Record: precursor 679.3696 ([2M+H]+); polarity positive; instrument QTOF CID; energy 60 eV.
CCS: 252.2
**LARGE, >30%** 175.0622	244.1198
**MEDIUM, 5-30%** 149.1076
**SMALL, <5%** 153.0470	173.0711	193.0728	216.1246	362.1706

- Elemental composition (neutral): C17H21N7O
- Which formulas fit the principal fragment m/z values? 244.1198 C12H14N5O+; 175.0622 C8H7N4O+; 149.1076 C9H13N2+
- Best-matching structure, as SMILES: Cc1cc(C)n2nc(C(=O)N3CCCC3c3cn(C)nc3C)nc2n1
